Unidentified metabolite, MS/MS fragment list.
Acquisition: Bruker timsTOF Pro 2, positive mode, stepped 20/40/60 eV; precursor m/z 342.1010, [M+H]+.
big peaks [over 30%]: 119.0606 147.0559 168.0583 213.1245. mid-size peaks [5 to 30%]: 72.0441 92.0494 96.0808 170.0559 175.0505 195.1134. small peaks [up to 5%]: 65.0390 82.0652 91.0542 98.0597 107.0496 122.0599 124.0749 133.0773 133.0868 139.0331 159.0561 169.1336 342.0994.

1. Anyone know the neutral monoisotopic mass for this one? 341.0931
2. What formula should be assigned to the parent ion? C18H17ClN3O2+
3. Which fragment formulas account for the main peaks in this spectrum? 175.0505 C9H7N2O2+; 168.0583 C9H11ClN+; 147.0559 C8H7N2O+; 119.0606 C7H7N2+; 91.0542 C7H7+; 72.0441 C3H6NO+
4. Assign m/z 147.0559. C8H7N2O+
5. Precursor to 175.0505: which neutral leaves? C9H10ClN
6. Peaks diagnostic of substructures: 91.0542 = benzyl/tropylium
7. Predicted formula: C18H16ClN3O2
8. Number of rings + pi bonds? 12
9. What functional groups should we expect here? amide; benzene ring; imidazole; aryl chloride
10. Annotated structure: O=C(Cn1c(=O)[nH]c2ccccc21)N1CCc2ccc(Cl)cc2C1
